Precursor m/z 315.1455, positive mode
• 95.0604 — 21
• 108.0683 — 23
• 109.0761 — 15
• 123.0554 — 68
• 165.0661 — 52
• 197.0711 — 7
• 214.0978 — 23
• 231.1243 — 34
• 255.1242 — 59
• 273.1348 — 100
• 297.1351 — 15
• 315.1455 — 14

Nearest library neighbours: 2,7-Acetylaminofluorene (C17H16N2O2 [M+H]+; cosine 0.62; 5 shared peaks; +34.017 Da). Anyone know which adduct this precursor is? [M+H]+. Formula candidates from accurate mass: C16H18N4O3 (+1.1 ppm), C13H27FO3S2 (-1.1 ppm), C14H20F2N4S (+1.7 ppm), C11H19ClN8O (+3.8 ppm); 19 CHNOPSFCl formulas within 5 ppm. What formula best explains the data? C16H18N4O3. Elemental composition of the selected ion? C16H19N4O3+. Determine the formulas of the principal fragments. 273.1348 C14H17N4O2+; 255.1242 C14H15N4O+; 123.0554 C6H7N2O+. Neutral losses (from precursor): C2H2O (ketene) to 273.1348. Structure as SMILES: CC(=O)Nc1ccc(Oc2ccc(NC(C)=O)c(N)c2)cc1N. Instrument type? Orbitrap ID-X. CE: NCE 20/30/60 merged.
